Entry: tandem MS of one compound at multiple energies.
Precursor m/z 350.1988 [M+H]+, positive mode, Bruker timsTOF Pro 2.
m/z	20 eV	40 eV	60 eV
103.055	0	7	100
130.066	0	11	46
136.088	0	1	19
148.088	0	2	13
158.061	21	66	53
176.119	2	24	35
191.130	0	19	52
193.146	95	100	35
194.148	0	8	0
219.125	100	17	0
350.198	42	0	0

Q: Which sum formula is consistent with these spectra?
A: C20H23N5O
Q: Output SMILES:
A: Cc1ccc2cc(C(=O)N3CCC(c4n[nH]c(C5CC5)n4)CC3)[nH]c2c1
Q: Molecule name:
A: 2-[4-(5-cyclopropyl-1H-1,2,4-triazol-3-yl)piperidine-1-carbonyl]-6-methyl-1H-indole
